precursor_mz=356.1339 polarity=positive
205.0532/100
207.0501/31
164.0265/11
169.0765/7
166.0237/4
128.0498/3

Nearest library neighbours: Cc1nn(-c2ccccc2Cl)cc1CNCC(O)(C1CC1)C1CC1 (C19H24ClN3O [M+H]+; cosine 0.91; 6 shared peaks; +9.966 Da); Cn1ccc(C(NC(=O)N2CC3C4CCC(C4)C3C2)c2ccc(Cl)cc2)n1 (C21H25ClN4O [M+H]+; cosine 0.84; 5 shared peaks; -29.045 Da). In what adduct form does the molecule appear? [M+H]+. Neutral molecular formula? C17H20ClF2N3O. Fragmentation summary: 205.0532 C11H10ClN2+, 169.0765 C11H9N2+. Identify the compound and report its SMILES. Cc1nn(-c2ccccc2Cl)cc1CN1CCC(O)(C(F)F)CC1. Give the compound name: 1-{[1-(2-chlorophenyl)-3-methyl-1H-pyrazol-4-yl]methyl}-4-(difluoromethyl)piperidin-4-ol. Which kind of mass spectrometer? Bruker timsTOF Pro 2. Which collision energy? 40 eV. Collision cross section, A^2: 183.8.
